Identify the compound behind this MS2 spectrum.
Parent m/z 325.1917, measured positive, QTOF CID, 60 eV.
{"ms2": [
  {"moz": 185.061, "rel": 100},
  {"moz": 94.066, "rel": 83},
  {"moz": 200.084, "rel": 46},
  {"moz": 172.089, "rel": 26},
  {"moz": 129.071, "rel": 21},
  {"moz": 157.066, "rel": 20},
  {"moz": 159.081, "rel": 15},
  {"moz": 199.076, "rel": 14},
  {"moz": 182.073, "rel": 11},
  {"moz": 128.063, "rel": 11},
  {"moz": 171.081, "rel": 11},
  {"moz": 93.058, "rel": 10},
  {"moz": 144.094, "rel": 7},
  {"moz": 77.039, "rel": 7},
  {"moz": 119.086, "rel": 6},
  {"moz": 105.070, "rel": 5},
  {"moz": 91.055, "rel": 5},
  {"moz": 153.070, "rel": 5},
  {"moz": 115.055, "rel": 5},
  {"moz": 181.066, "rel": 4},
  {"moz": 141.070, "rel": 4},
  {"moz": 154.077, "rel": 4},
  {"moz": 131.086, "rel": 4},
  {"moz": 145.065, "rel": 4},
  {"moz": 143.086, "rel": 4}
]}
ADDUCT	[M+H]+
PRECURSOR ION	C20H25N2O2+
FORMULA	C20H24N2O2
SMILES	c1c(C)c(C)cc2c1OCCC21CC1C(=O)NCCc1ccc[nH]1
